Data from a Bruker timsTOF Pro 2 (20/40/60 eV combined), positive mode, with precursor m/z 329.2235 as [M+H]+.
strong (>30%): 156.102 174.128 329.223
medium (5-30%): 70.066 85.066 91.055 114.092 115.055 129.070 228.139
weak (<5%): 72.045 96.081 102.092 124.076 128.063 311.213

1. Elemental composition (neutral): C20H28N2O2
2. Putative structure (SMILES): CC(C)(C)C(=O)NCCC(=O)N1CCCC1C=Cc1ccccc1
